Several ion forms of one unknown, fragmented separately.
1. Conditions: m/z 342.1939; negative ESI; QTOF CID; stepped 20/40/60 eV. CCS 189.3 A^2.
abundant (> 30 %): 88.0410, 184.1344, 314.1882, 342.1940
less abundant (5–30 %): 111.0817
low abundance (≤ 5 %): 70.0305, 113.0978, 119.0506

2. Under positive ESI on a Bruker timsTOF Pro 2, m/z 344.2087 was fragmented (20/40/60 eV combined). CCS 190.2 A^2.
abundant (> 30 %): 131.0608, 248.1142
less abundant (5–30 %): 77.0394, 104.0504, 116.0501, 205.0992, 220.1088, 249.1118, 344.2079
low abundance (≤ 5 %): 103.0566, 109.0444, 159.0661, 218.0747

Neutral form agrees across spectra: 343.2012 from 342.1939 as [M-H]-, 343.2014 from 344.2087 as [M+H]+.
- Give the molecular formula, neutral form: C18H25N5O2
- Exercise: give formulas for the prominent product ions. from the [M+H]+ precursor, 248.1142 C11H14N5O2+; 159.0661 C8H7N4+; 116.0501 C8H6N+; 104.0504 C7H6N+; 77.0394 C6H5+
- Deduced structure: CC(OC1CCCCCC1)C(=O)NCc1ccc(-c2nnn[nH]2)cc1
